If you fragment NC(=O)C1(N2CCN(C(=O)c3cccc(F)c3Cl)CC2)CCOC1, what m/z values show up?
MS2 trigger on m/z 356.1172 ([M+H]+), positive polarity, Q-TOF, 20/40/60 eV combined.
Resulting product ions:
strong (>30%): 156.987 [C7H3ClFO+] 311.096 [C15H17ClFN2O2+] 356.117 [C16H20ClFN3O3+]
medium (5-30%): 128.991 [C6H3ClF+] 154.111 [C8H14N2O+] 226.044 [C11H10ClFNO+] 268.054 [C13H12ClFNO2+] 283.065 [C13H13ClFN2O2+]
weak (<5%): 126.080 [C6H10N2O+] 200.028 [C9H8ClFNO+]
